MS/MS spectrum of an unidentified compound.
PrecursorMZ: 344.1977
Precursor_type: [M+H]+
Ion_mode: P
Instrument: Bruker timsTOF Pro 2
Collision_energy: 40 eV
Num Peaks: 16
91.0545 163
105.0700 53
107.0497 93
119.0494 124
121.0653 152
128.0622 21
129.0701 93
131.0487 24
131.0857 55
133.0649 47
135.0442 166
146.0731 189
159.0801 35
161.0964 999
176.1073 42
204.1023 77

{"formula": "C19H25N3O3", "smiles": "COc1ccc(C2CCN(C(=O)Nc3c(C)noc3C(C)C)C2)cc1", "name": "3-(4-methoxyphenyl)-N-[3-methyl-5-(propan-2-yl)-1,2-oxazol-4-yl]pyrrolidine-1-carboxamide"}
